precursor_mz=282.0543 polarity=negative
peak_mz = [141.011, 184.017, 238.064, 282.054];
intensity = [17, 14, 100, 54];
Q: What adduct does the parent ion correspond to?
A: [M-H]-
Q: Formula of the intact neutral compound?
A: C13H14ClNO4
Q: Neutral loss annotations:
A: CO2 (carbon dioxide) to 238.064
Q: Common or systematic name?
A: 1-(4-chloro-3-methoxybenzoyl)pyrrolidine-3-carboxylic acid
Q: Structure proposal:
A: COc1cc(C(=O)N2CCC(C(=O)O)C2)ccc1Cl
Q: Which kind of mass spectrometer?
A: Bruker timsTOF Pro 2
Q: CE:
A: stepped 20/40/60 eV
Q: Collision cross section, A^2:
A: 163.7
